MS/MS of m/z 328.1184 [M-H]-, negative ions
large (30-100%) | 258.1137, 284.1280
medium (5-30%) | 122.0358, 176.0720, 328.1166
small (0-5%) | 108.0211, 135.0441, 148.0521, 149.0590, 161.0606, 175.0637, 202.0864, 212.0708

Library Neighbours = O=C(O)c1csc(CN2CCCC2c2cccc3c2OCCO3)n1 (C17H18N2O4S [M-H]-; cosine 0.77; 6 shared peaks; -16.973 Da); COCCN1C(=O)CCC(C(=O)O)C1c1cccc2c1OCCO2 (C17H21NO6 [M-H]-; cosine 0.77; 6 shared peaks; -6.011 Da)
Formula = C18H19NO5
Fragments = 284.1280 C17H18NO3-, 258.1137 C15H16NO3-, 202.0864 C12H12NO2-, 176.0720 C10H10NO2-, 161.0606 C10H9O2-, 122.0358 C7H6O2-, 108.0211 C6H4O2-
Neutral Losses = CO2 (carbon dioxide) to 284.1280
Smiles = O=C(O)c1occc1CN1CCCC1c1cccc2c1OCCO2
Instrument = Bruker timsTOF Pro 2
Collision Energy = 20/40/60 eV combined
Ccs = 203.3
